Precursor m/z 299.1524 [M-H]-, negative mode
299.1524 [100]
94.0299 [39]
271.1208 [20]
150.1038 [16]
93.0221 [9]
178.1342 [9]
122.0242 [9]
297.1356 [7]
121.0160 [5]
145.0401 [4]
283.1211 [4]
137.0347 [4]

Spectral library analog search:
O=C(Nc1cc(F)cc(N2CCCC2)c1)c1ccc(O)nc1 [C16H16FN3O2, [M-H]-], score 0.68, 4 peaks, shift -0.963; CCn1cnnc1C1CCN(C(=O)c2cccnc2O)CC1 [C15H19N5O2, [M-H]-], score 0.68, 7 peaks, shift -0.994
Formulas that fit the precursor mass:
C8H22ClFN8O (+2.5 ppm), C15H25ClN2O2 (-2.6 ppm), C16H20N4O2 (+3.5 ppm), C12H26ClFN2O3 (-6.4 ppm), C21H20N2 (-9.9 ppm); 25 CHNOPSFCl formulas within 10 ppm
Molecular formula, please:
C16H20N4O2
Compound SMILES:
CCn1cc(C2CCN(C(=O)c3cccnc3O)CC2)cn1
MS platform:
Bruker timsTOF Pro 2
Which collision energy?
40 eV
Collision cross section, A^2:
175.8
